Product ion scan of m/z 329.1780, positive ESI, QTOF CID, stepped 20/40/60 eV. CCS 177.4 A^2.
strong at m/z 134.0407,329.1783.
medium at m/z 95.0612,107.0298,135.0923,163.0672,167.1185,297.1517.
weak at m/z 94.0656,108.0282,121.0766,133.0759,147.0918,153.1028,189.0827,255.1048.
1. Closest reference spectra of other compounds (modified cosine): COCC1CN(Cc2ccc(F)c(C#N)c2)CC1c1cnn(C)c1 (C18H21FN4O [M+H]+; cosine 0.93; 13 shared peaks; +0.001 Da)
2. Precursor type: [M+H]+
3. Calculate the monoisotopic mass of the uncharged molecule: 328.1699
4. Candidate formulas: C17H28O4S (-0.3 ppm), C18H21FN4O (+2.4 ppm), C8H22F2N10S (-3.2 ppm), C18H24N4S (-4.4 ppm); 40 CHNOPSFCl formulas within 10 ppm
5. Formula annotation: C18H21FN4O
6. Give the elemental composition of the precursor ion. C18H22FN4O+
7. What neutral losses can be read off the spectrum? CH4O (methanol) to 297.1517
8. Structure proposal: COCC1CN(Cc2ccc(F)cc2C#N)CC1c1cnn(C)c1
